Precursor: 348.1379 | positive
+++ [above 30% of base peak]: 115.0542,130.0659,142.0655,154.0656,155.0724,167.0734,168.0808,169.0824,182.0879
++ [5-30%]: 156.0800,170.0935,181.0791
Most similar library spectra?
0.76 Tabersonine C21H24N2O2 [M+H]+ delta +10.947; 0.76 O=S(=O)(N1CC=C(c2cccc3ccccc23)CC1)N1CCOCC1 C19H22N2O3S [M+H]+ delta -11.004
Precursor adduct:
[M+H]+
Which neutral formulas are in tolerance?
C17H21N3O3S (+0.8 ppm), C10H15F6N7 (+3.8 ppm), C11H23F2N3O5S (-5.8 ppm), C9H26ClN7OS2 (-6.5 ppm); 69 CHNOPSFCl formulas within 10 ppm
Candidate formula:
C17H21N3O3S
Identify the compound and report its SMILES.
O=S(=O)(N1CC=C(c2c[nH]c3ccccc23)CC1)N1CCOCC1
Chemical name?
3-[1-(morpholine-4-sulfonyl)-1,2,3,6-tetrahydropyridin-4-yl]-1H-indole
MS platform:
Bruker timsTOF Pro 2
CE:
60 eV
Collision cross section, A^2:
182.9
